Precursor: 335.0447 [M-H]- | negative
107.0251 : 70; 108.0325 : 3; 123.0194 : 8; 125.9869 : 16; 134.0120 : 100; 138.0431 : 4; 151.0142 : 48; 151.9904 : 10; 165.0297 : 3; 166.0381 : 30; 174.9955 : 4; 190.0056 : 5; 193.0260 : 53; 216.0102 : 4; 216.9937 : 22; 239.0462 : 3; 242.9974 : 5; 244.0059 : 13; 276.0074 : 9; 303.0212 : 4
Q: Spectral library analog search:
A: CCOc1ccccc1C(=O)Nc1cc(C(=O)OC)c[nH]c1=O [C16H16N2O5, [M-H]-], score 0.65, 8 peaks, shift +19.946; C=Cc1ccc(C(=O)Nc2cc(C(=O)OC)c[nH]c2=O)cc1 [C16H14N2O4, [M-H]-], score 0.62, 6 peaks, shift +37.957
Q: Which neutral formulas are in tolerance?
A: C14H5FN8O2 (+0.1 ppm), C15H13ClN2O5 (+2.0 ppm), C8H16Cl2F2N6S (+5.2 ppm), C9H18Cl2N2O7 (+8.5 ppm), C11H14F5O4P (-9.0 ppm); 114 CHNOPSFCl formulas within 10 ppm
Q: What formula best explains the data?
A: C15H13ClN2O5
Q: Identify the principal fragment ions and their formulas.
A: 193.0260 C8H5N2O4-, 166.0381 C7H6N2O3-, 151.0142 C6H3N2O3-, 134.0120 C6H2N2O2-, 107.0251 C5H3N2O-
Q: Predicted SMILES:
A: O=c1[nH]cc(C(=O)OC)cc1NC(=O)c1ccc(Cl)c(OC)c1
Q: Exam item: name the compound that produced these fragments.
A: methyl 5-(4-chloro-3-methoxybenzamido)-6-oxo-1,6-dihydropyridine-3-carboxylate
Q: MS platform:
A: Bruker timsTOF Pro 2
Q: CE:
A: 60 eV
Q: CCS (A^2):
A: 181.8
